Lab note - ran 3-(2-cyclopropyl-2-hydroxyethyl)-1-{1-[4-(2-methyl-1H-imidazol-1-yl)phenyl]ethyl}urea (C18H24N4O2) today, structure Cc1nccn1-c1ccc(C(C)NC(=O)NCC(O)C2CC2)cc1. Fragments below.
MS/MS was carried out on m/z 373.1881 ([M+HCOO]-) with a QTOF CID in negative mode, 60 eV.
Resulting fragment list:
81.046 89 C4H5N2-
98.061 47 C5H8NO-
157.077 999 C10H9N2-
211.074 58
Collision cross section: 197.2
